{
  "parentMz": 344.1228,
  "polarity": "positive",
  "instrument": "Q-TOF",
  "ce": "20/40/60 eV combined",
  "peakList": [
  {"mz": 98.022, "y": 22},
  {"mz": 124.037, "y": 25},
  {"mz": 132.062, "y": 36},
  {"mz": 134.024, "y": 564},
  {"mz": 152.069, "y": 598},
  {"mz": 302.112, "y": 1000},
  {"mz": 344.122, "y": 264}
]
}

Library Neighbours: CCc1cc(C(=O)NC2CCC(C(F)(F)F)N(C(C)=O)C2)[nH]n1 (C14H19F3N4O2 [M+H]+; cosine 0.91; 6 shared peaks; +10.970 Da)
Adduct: [M+H]+
Neutral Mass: 343.1144
Formula: C15H16F3N3O3
Fragments: 302.112 C13H15F3N3O2+, 152.069 C6H9F3N+, 132.062 C6H8F2N+
Smiles: CC(=O)N1CC(NC(=O)c2cc(C#N)oc2C)CCC1C(F)(F)F
